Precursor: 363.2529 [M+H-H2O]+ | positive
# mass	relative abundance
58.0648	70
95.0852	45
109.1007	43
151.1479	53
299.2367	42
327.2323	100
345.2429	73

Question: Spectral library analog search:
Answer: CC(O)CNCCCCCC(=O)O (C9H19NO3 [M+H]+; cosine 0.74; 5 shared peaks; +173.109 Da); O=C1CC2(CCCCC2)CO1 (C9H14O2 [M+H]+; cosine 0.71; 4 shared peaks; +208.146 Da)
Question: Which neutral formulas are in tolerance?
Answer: C22H36O5 (-0.2 ppm), C23H40S2 (-2.5 ppm), C23H37FOS (+3.3 ppm); 14 CHNOPSFCl formulas within 5 ppm
Question: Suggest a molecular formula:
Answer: C22H36O5
Question: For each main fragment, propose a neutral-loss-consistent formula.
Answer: 345.2429 C22H33O3+, 327.2323 C22H31O2+, 151.1479 C11H19+, 109.1007 C8H13+, 95.0852 C7H11+
Question: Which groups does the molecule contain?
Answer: carboxylic acid; ketone; alcohol
Question: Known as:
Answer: Limaprost
Question: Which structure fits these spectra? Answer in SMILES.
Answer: CCCCC(C)CC(O)C=CC1C(O)CC(=O)C1CCCCC=CC(=O)O
Question: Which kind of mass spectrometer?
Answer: Orbitrap ID-X
Question: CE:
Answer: NCE 15
